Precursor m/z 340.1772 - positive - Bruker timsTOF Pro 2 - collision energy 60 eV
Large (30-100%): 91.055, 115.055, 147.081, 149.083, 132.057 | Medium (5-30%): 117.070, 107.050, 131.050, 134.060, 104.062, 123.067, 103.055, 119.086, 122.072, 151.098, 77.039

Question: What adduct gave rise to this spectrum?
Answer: [M+H]+
Question: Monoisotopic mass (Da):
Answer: 339.1695
Question: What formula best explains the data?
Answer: C18H21N5O2
Question: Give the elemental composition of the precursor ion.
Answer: C18H22N5O2+
Question: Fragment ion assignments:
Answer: 149.083 C7H9N4+; 147.081 C10H11O+; 132.057 C7H6N3+; 131.050 C9H7O+; 117.070 C9H9+; 115.055 C9H7+; 107.050 C7H7O+; 91.055 C7H7+
Question: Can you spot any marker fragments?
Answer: 107.050 = hydroxybenzyl; 91.055 = benzyl/tropylium
Question: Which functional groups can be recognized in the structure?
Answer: amide, methoxy, benzene ring, pyrazole
Question: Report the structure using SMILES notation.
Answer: CCc1nn(C)c2[nH]nc(NC(=O)C3CCc4ccc(OC)cc43)c12
